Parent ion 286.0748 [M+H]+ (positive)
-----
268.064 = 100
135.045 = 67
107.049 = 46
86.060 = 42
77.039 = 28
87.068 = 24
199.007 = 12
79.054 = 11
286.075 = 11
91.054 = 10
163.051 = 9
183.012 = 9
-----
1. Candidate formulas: C7H14Cl2FN7 (+1.2 ppm), C12H15NO5S (+1.5 ppm), C10H9F6N3 (-8.9 ppm); 35 CHNOPSFCl formulas within 10 ppm
2. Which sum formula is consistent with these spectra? C12H15NO5S
3. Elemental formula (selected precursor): C12H16NO5S+
4. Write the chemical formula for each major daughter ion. 268.064 C12H14NO4S+, 135.045 C8H7O2+, 107.049 C7H7O+, 86.060 C4H8NO+, 77.039 C6H5+
5. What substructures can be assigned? carboxylic acid; sulfonamide; benzene ring; morpholine
6. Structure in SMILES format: Cc1ccc(C(=O)O)cc1S(=O)(=O)N1CCOCC1
7. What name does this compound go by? 4-methyl-3-(morpholine-4-sulfonyl)benzoic acid
8. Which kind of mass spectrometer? Bruker timsTOF Pro 2
9. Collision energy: stepped 20/40/60 eV
10. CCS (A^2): 159.2
